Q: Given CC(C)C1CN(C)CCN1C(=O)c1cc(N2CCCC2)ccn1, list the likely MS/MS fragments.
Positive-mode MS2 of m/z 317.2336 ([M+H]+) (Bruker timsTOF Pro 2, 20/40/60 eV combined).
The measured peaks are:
{"msms": {"120.0810": [5, "C8H10N+"], "147.0923": [86, "C9H11N2+"], "174.1031": [20, "C10H12N3+"], "175.1123": 4, "188.1192": [4, "C11H14N3+"], "204.1139": [7, "C11H14N3O+"], "218.1292": [17, "C12H16N3O+"], "232.1450": [38, "C13H18N3O+"], "260.1759": [16, "C15H22N3O+"], "299.2235": [24, "C18H27N4+"], "317.2341": [100, "C18H29N4O+"]}}
CCS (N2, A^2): 181.3
